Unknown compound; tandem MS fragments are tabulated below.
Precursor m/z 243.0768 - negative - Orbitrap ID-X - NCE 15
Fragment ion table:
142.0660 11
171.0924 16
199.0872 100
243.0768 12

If [M-H]- is correct, the neutral compound is 243.0768 + 1.0073 = 244.0841 Da.
Filtering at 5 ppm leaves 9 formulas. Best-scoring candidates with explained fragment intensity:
C7H13N6O2P +1.3 ppm, 9%
C11H14F2N2S -2.0 ppm, 21%
C13H12N2O3 -2.9 ppm, 100%
C5H14ClFN6O2 -4.1 ppm, 79%
C13H15ClF2 +4.3 ppm, 0%
Unlike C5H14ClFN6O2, C13H12N2O3 can explain m/z 171.0924, namely as C11H11N2-.
Formula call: C13H12N2O3 | -2.9 ppm | RDBE 9
Assign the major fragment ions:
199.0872 C12H11N2O-, loss of carbon dioxide (CO2)
171.0924 C11H11N2-, loss of C2O3
142.0660 C10H8N-, loss of C3H3NO3
It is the C13H12N2O3 compound drawn as Cc1cc(C(=O)NCC(=O)O)nc2ccccc12.
Similar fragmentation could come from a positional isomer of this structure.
